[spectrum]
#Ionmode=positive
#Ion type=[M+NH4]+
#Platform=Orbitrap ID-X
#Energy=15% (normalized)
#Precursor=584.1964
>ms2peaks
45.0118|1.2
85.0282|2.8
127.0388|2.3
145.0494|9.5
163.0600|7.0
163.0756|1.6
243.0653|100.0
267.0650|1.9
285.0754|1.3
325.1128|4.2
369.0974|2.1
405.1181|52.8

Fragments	405.1181 C20H21O9+, 243.0653 C14H11O4+, 163.0600 C6H11O5+, 145.0494 C6H9O4+
Formula	C26H30O14
Smiles	OCC1OC(Oc2cc(O)cc(-c3cc4ccc(OC5OC(CO)C(O)C(O)C5O)cc4o3)c2)C(O)C(O)C1O
Name	Mulberroside F
